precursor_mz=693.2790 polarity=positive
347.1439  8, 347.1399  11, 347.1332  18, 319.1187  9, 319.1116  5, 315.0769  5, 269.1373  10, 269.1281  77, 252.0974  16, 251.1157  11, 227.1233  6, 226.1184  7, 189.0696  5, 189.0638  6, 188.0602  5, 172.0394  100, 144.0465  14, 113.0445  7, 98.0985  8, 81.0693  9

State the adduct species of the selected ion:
[2M+H]+
Give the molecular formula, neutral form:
C18H22N2O3S
Exercise: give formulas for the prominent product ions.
172.0394 C10H6NO2+, 144.0465 C6H10NOS+, 81.0693 C6H9+
Anyone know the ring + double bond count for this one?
9
Which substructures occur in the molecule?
amide, benzene ring, pyridine
Predicted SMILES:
CCS(=O)C1CCCCC1NC(=O)c1cc2ccccc2c(=O)[nH]1
Any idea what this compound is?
N-[2-(ethanesulfinyl)cyclohexyl]-1-oxo-1,2-dihydroisoquinoline-3-carboxamide
Instrument:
Bruker timsTOF Pro 2
Which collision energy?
60 eV
CCS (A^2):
258.2
